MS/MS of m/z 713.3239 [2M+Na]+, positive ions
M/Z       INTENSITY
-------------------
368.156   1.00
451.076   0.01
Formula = C16H22F3N3O2
Precursor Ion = C32H44F6N6NaO4+
Instrument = Bruker timsTOF Pro 2
Collision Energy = 20/40/60 eV combined
Ccs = 255.0
